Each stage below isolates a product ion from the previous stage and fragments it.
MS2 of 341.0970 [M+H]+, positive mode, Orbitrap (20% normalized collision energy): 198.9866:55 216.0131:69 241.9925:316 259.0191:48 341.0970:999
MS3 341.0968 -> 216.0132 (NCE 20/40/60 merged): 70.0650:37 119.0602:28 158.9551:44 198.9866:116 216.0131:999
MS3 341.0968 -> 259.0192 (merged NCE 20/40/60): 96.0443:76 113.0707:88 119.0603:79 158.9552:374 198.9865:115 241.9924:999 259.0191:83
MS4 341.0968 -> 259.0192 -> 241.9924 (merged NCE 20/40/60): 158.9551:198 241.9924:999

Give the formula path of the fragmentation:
C14H22BrN4O+ -(C7H11NO)-> C7H11BrN3+
C14H22BrN4O+ -(C6H10)-> C8H12BrN4O+ -(H3N)-> C8H9BrN3O+
Identify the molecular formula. C14H21BrN4O. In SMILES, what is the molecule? O=C(NC1CCCCC1)N1CC(Cn2cc(Br)cn2)C1.
